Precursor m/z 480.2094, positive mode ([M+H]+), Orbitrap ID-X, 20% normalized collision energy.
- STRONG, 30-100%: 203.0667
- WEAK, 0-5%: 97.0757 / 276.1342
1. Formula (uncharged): C27H27F2N3O3
2. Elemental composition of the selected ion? C27H28F2N3O3+
3. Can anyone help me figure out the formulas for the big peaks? 203.0667 C13H9F2+
4. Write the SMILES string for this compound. COC(=O)c1ccccc1NC(=O)CN1CCN(C(c2ccc(F)cc2)c2ccc(F)cc2)CC1
